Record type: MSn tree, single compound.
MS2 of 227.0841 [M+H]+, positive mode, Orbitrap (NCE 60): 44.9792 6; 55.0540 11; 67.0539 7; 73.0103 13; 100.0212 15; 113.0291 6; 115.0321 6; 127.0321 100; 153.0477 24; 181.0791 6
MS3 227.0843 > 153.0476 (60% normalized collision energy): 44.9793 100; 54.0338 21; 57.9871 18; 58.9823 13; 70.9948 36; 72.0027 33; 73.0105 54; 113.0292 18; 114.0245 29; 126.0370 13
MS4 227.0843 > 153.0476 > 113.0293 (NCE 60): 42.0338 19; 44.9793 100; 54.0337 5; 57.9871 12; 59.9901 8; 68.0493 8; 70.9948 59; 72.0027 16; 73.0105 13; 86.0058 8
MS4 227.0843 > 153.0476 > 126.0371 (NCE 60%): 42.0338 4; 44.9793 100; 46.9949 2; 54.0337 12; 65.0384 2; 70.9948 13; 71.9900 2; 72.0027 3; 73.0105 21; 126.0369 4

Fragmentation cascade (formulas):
C10H15N2O2S+ -(C3H6O2)-> C7H9N2S+ -(C2H2N)-> C5H7NS+
C10H15N2O2S+ -(C3H6O2)-> C7H9N2S+ -(CHN)-> C6H8NS+
State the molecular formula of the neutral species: C10H14N2O2S. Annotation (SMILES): Cc1csc(N2CCC(C(=O)O)CC2)n1.
